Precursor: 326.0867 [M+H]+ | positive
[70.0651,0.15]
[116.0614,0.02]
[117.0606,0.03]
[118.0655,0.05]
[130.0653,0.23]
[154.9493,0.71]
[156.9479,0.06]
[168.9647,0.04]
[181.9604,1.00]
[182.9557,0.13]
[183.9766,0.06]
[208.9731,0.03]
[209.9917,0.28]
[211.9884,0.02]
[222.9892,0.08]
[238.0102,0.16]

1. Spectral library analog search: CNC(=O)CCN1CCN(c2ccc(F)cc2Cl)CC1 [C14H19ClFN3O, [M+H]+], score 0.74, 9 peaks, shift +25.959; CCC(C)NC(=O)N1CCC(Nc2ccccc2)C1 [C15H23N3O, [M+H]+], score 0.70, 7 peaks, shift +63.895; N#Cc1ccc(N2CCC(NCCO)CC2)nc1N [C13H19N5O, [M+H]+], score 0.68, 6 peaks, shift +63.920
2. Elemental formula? C14H20BrN3O
3. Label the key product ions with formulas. 238.0102 C10H11BrN2+, 209.9917 C9H9BrN+, 181.9604 C7H5BrN+, 154.9493 C6H4Br+, 130.0653 C9H8N+
4. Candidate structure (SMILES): CNC(=O)CCN1CCN(c2cccc(Br)c2)CC1
5. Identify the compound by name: 3-[4-(3-bromophenyl)piperazin-1-yl]-N-methylpropanamide
6. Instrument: Bruker timsTOF Pro 2
7. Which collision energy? 60 eV
8. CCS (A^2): 173.7
